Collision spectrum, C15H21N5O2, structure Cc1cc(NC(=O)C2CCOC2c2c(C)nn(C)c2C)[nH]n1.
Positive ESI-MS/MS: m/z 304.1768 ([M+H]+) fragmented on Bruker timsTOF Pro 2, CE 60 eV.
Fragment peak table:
Mid-size peaks, 5-30%: 108.0565 [C5H6N3+] 135.0926 [C8H11N2+] 148.0878 [C8H10N3+] 81.0457 [C4H5N2+] 137.1078 [C8H13N2+] 109.0772 [C6H9N2+] 149.1080 [C9H13N2+] 147.0927 [C9H11N2+] 121.0768 [C7H9N2+] 176.0824 [C9H10N3O+] 82.0657 145.0764 [C9H9N2+] 146.0838 [C9H10N2+] 107.0607 [C6H7N2+]
Big peaks, >30%: 124.0513 [C5H6N3O+] 98.0721 [C4H8N3+] 111.0925 [C6H11N2+] 97.0293 [C5H5O2+] 123.0927 [C7H11N2+] 96.0565 [C4H6N3+]
